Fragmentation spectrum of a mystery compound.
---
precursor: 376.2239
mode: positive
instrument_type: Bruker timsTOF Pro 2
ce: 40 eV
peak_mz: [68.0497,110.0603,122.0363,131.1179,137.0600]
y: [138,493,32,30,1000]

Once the [M+H]+ adduct is accounted for, M = 376.2239 - 1.0073 = 375.2166 Da.
Formula: C20H29N3O4, +2.2 ppm, RDBE 8 (one of 40 candidates at 10 ppm).
Here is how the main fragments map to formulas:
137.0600 C8H9O2+, loss of C12H21N3O2
110.0603 C6H8NO+, loss of C14H22N2O3
68.0497 C4H6N+, loss of C16H24N2O4
Rough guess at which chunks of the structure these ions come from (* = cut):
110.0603 *Cc1c(C)noc1C
The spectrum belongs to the C20H29N3O4 compound c1(OCc2c(C)noc2C)ccc(CN2CCN(CCO)CC2)cc1OC.
Positional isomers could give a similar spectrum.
